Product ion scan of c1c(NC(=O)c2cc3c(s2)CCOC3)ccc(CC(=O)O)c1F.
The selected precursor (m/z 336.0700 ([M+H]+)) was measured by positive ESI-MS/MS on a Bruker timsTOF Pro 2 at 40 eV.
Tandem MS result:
mz,intensity
109.011,5
111.026,2
137.006,82
167.016,100
